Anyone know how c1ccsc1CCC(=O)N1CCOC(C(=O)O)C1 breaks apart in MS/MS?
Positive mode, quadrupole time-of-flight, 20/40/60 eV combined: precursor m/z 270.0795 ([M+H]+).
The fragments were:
- Large [>30%]: 86.0606 [C4H8NO+], 97.0115 [C5H5S+], 132.0665 [C5H10NO3+]
- Medium [5-30%]: 224.0744 [C11H14NO2S+], 270.0802 [C12H16NO4S+]
- Small [<5%]: 111.0270 [C6H7S+]
